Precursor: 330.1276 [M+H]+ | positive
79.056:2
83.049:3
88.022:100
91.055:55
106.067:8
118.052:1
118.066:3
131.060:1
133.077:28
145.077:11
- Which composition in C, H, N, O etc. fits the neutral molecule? C17H19N3O2S
- Putative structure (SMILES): Cc1ccc(-c2noc(C3CSCN3C(=O)C3CCC3)n2)cc1
- Exam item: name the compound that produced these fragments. 5-(3-cyclobutanecarbonyl-1,3-thiazolidin-4-yl)-3-(4-methylphenyl)-1,2,4-oxadiazole
- Instrument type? Bruker timsTOF Pro 2
- Energy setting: 60 eV
- Collision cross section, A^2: 178.2
